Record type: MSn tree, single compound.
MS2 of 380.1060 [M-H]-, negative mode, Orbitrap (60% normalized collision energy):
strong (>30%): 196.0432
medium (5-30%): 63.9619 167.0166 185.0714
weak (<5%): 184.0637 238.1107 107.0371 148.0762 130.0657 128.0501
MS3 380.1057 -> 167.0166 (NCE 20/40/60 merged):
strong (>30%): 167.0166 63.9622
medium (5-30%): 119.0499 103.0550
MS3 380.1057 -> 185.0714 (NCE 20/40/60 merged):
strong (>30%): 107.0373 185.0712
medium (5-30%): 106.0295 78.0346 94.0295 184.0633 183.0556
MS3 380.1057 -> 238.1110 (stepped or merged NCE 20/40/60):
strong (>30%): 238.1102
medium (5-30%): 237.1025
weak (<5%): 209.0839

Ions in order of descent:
C20H18N3O3S- -(C12H11N3O)-> C8H7O2S-
C20H18N3O3S- -(C9H9NO2S)-> C11H9N2O-
Which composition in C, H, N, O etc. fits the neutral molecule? C20H19N3O3S. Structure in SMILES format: O=S(=O)(Nc1ccc(Oc2cccnc2)cc1)c1ccc2c(c1)CNCC2.
